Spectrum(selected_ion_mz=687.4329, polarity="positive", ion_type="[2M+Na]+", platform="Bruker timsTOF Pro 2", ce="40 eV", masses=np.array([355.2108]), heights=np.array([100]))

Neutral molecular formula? C18H28N4O2. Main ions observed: 355.2108 C18H28N4NaO2+.
